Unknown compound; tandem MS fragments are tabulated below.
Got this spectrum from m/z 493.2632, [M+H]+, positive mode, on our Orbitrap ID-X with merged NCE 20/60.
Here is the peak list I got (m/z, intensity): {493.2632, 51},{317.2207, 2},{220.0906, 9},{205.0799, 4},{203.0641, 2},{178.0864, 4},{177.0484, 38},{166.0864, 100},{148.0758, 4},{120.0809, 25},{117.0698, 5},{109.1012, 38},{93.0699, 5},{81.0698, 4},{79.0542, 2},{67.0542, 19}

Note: [M+H]+ assumed; M = 493.2632 - 1.0073 = 492.2559 Da.
Considering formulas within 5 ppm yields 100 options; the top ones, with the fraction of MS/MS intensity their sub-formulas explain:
C28H36N4O2S +0.1 ppm, 99%
C22H35F3N4O5 -0.1 ppm, 100%
C20H32N10O5 +0.4 ppm, 100%
C18H34F2N10O2S +0.9 ppm, 100%
C17H33FN10O6 -1.9 ppm, 100%
Candidates C28H36N4O2S and C20H32N10O5 share identical fragment coverage; final call C28H36N4O2S (+0.1 ppm, RDBE 13).
Explained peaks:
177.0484 C9H9N2S+, loss of C19H28N2O2
166.0864 C9H12NO2+, loss of C19H25N3S
120.0809 C8H10N+, loss of C20H27N3O2S
109.1012 C8H13+, loss of C20H24N4O2S
67.0542 C5H7+, loss of C23H30N4O2S
The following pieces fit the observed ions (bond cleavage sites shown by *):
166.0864 *N1C(=O)C2C3CCC(C3)C2C1=O
109.1012 *CC1CCCCC1C*
67.0542 *C1CCC(*)C1
Which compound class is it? Diazinanes / Piperazines
Best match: Lurasidone (C28H36N4O2S), SMILES O=C1C2C3CCC(C3)C2C(=O)N1CC1CCCCC1CN1CCN(c2nsc3ccccc23)CC1
